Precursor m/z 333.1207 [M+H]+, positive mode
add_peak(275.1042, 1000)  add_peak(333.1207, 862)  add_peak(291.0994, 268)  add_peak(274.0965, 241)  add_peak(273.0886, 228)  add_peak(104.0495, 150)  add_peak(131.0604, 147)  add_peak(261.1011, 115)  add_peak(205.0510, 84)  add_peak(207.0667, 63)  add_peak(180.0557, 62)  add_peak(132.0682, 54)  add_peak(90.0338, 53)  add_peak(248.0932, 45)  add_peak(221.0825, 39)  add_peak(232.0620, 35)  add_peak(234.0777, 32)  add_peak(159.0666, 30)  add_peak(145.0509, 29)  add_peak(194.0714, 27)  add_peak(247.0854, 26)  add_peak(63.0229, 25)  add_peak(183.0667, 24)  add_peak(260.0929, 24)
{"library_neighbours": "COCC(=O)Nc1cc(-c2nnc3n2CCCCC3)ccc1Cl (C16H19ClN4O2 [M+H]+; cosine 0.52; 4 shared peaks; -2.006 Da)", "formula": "C16H12N8O", "fragments": "248.0932 C14H10N5+, 234.0777 C13H8N5+, 232.0620 C13H6N5+, 132.0682 C8H8N2+, 131.0604 C8H7N2+", "smiles": "Cc1nc2ccc(-n3c(-c4nonc4N)nc4cnccc43)cc2[nH]1", "instrument": "Orbitrap ID-X, MSn scans merged into one pseudo-MS2", "collision_energy": "stepped or merged NCE 20/40/45/60"}
